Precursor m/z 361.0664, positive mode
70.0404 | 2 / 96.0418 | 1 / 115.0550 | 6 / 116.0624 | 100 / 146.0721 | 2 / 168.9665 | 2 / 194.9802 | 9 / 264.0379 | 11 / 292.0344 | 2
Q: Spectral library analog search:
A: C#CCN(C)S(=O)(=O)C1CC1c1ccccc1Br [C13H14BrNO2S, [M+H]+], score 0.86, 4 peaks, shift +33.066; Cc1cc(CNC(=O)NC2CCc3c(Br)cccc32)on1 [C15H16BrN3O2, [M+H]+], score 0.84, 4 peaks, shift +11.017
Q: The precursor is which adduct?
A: [M+H]+
Q: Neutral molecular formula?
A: C16H17BrN4O
Q: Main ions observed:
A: 264.0379 C13H15BrN+; 194.9802 C9H8Br+; 116.0624 C9H8+; 115.0550 C9H7+
Q: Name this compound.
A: 1-{1-[1-(4-bromophenyl)cyclopropanecarbonyl]pyrrolidin-3-yl}-1H-1,2,4-triazole
Q: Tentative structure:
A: O=C(N1CCC(n2cncn2)C1)C1(c2ccc(Br)cc2)CC1
Q: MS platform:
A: Bruker timsTOF Pro 2
Q: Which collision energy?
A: 40 eV
Q: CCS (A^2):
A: 169.6
